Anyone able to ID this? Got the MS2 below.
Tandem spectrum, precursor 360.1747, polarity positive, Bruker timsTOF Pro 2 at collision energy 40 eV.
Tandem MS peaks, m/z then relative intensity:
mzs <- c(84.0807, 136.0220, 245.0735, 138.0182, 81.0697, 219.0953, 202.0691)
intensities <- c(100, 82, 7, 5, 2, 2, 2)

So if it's [M+H]+, the molecule itself is 360.1747 - 1.0073 = 359.1674 Da.
formula_candidates=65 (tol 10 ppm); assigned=C19H25N3O2S; error=+1.9 ppm; rdbe=9
Candidate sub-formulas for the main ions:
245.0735 C13H13N2OS+, loss of C6H13NO
136.0220 C7H6NS+, loss of C12H20N2O2
84.0807 C5H10N+, loss of C14H16N2O2S; tetrahydropyridinium (piperidine type)
Substructures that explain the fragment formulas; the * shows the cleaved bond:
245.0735 *C(=O)N1CCCCC1c1nc2ccccc2s1
136.0220 *c1nc2ccccc2s1
84.0807 *C1CCCCN1*
Annotation: O=C(NC1CCC(O)CC1)N1CCCCC1c1nc2ccccc2s1, C19H25N3O2S
